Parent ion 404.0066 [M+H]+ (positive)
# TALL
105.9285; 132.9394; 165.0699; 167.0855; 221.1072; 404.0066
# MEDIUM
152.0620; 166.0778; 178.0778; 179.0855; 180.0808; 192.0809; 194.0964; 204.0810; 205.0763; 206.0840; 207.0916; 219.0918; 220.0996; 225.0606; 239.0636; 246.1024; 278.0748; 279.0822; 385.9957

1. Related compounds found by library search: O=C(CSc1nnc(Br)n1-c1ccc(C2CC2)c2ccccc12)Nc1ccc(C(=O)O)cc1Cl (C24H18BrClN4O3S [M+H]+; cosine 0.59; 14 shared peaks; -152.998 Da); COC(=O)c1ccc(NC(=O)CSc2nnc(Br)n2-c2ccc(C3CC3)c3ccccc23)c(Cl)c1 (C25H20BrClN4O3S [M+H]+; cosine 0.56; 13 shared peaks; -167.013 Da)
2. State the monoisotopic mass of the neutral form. 402.9990
3. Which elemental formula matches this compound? C17H14BrN3O2S
4. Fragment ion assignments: 385.9957 C17H13BrN3OS+, 167.0855 C13H11+, 165.0699 C13H9+
5. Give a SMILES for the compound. O=C(O)CSc1nnc(Br)n1-c1ccc(C2CC2)c2ccccc12
6. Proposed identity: Lesinurad
7. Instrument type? Orbitrap ID-X
8. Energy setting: NCE 20/45/60 merged
